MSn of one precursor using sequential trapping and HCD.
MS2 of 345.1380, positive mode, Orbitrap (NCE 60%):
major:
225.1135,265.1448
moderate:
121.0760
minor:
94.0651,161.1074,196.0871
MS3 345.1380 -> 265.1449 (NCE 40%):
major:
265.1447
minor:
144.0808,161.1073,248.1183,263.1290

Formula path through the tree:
C17H21N4O2S+ -(CH4O2S)-> C16H17N4+
Adduct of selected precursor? [M+H]+. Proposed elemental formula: C17H20N4O2S. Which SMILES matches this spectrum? CS(=O)(=O)C1CCN(c2nc(-c3cccnc3)nc3c2CCC3)C1.
